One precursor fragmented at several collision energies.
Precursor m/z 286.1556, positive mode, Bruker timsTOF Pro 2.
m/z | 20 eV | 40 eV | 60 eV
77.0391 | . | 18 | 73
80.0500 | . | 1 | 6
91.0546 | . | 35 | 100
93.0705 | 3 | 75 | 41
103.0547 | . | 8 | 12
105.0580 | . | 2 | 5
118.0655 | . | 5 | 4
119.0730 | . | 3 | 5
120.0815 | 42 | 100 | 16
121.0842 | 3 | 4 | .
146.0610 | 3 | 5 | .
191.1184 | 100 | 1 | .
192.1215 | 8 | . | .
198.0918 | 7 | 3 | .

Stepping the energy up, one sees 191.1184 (C11H15N2O+) lose its lead to 91.0546 (C7H7+).
How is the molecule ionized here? [M+H]+. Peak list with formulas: 191.1184 C11H15N2O+; 120.0815 C8H10N+; 103.0547 C8H7+; 93.0705 C7H9+; 91.0546 C7H7+; 77.0391 C6H5+. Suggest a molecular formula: C16H19N3O2. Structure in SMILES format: CCNC(=O)NCc1ccc(Cn2ccccc2=O)cc1.
